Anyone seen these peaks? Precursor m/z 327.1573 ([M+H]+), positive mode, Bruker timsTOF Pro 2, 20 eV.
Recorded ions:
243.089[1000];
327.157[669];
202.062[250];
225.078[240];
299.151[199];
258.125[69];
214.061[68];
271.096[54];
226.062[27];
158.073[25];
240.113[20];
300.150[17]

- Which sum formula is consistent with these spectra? C16H18N6O2
- Compound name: 1-(butan-2-yl)-6-[2-(1-methyl-1H-1,2,3-triazol-4-yl)ethenyl]-1H-pyrazolo[3,4-b]pyridine-4-carboxylic acid
- Top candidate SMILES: CCC(C)n1ncc2c(C(=O)O)cc(C=Cc3cn(C)nn3)nc21
